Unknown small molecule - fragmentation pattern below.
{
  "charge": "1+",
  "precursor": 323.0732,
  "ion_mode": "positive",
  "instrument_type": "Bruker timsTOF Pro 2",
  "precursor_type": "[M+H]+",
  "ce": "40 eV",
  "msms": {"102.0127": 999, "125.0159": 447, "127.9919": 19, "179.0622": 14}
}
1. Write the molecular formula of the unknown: C14H15ClN4OS
2. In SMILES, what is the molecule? O=C(Nc1nncs1)NC(c1ccc(Cl)cc1)C1CCC1
